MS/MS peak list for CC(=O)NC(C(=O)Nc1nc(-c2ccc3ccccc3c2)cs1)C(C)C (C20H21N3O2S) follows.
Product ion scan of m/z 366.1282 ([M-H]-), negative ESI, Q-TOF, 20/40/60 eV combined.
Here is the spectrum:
(71.9915) 3 | (223.0334) 3 | (224.0420) 7 | (225.0499) 100 | (290.1297) 13 | (324.1186) 15 | (366.1287) 89
